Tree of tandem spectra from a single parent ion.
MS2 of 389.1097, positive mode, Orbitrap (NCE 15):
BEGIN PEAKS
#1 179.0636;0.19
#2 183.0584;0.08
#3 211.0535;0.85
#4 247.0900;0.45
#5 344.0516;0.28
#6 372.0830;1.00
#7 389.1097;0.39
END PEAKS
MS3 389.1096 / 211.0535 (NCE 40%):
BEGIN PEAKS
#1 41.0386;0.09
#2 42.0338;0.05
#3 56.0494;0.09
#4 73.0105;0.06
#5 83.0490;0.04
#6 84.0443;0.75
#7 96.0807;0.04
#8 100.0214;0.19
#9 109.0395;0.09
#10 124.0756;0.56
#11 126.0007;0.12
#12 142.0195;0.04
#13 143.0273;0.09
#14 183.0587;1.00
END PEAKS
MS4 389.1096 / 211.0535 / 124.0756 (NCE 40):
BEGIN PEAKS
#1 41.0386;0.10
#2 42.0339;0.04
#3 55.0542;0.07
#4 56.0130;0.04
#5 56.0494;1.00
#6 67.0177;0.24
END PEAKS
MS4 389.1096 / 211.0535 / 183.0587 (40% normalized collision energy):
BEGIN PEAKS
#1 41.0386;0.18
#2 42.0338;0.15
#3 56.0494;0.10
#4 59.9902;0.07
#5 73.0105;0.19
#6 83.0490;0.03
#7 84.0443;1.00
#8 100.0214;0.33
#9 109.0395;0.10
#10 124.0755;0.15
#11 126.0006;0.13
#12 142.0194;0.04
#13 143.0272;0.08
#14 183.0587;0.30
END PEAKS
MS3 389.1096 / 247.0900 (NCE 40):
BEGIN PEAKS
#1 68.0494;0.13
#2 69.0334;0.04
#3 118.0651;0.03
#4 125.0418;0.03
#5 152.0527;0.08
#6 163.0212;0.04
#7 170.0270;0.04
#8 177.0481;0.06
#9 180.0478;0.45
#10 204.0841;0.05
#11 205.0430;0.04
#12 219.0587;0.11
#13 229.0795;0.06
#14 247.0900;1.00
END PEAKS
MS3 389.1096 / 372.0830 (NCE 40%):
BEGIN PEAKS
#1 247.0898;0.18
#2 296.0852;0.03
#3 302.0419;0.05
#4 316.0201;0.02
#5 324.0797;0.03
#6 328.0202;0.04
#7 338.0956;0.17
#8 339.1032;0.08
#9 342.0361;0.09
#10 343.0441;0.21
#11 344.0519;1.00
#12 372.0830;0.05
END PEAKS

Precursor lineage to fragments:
C18H21N4O2S2+, minus C9H10N2S gives C9H11N2O2S+, minus CO gives C8H11N2OS+
C18H21N4O2S2+, minus C5H6N2OS gives C13H15N2OS+
C18H21N4O2S2+, minus H3N gives C18H18N3O2S2+
ADDUCT	[M+H]+
FORMULA	C18H20N4O2S2
SMILES	CCC(Sc1nc(=O)cc(C)[nH]1)C(=O)Nc1sc2c(c1C#N)CCCC2
